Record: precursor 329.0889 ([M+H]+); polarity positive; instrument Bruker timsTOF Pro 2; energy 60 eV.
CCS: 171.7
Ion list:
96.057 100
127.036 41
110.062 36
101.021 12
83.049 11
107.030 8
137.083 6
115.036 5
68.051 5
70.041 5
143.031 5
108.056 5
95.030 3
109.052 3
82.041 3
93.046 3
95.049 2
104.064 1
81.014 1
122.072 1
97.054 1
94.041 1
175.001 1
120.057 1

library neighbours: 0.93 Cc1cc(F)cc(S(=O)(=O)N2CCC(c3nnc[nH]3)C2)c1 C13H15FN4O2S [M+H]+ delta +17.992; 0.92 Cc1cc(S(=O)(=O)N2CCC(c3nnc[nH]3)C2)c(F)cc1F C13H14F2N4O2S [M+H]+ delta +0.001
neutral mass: 328.0806
candidate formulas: C10H15F3N4O3S (-0.2 ppm), C14H18FN2O2PS (+1.7 ppm), C12H19ClF2N2O2S (-2.3 ppm), C13H14F2N4O2S (+3.3 ppm); 81 CHNOPSFCl formulas within 10 ppm
formula: C13H14F2N4O2S
precursor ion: C13H15F2N4O2S+
fragments: 127.036 C7H5F2+; 115.036 C6H5F2+; 70.041 C2H4N3+; 68.051 C4H6N+
name: 3-[1-(2,5-difluoro-4-methylbenzenesulfonyl)pyrrolidin-3-yl]-4H-1,2,4-triazole
smiles: Cc1cc(F)c(S(=O)(=O)N2CCC(c3nnc[nH]3)C2)cc1F
